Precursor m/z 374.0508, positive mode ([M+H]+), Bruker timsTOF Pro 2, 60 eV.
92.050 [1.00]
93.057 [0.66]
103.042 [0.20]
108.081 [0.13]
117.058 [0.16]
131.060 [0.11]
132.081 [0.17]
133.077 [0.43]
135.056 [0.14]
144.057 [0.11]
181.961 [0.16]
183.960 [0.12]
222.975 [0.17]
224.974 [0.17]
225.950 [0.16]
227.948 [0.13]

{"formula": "C17H16BrN3O2", "fragments": "222.975 C10H8BrO+; 133.077 C8H9N2+; 132.081 C9H10N+; 93.057 C6H7N+; 92.050 C6H6N+", "smiles": "CC12CC(NC(=O)N1Cc1cccnc1)c1cccc(Br)c1O2"}
